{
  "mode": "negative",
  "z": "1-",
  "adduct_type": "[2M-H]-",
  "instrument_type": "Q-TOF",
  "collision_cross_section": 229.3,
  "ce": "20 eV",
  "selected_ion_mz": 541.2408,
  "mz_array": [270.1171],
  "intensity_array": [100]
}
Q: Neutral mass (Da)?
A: 271.1242
Q: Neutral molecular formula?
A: C13H21NO3S
Q: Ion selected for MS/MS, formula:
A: C26H41N2O6S2-
